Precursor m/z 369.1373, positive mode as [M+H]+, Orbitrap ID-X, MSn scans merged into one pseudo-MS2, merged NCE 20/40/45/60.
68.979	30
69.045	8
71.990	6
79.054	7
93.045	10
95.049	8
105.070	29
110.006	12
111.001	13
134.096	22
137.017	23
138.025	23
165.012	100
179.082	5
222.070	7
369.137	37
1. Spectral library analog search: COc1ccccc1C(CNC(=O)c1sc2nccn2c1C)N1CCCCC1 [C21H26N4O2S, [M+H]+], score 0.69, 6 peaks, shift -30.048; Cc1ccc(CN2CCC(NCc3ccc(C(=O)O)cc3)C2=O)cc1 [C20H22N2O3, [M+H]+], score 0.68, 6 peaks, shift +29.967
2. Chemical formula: C19H20N4O2S
3. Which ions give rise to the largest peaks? 165.012 C7H5N2OS+; 138.025 C6H6N2S+; 105.070 C8H9+
4. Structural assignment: O=C1NCCCN(C(=O)Cc2csc3nccn23)C1Cc1ccccc1
